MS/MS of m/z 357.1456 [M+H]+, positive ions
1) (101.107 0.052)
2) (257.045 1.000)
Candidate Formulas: C20H24N2S2 (+0.7 ppm), C12H26ClN4O4P (+0.9 ppm), C15H27F2O3PS (-0.9 ppm), C25H18F2 (+1.9 ppm), C13H22F2N2O7 (-3.3 ppm); 39 CHNOPSFCl formulas within 5 ppm
Formula: C20H24N2S2
Class: Dibenzothiepins
Smiles: CSc1ccc2c(c1)C(N1CCN(C)CC1)Cc1ccccc1S2
Instrument: Orbitrap ID-X
Collision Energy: NCE 20
